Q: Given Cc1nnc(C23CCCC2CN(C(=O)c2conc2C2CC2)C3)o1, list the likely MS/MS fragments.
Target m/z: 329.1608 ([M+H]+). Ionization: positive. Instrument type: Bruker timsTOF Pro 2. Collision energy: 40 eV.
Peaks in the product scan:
strong (>30%): 108.0450 136.0400 165.1030 194.1296
medium (5-30%): 68.0134 80.0498 108.0816 110.0967 151.0872 152.1192 163.0875 192.1142 220.1098
weak (<5%): 93.0705 96.0082 110.0611 135.0926 138.0556 177.1029 178.0992
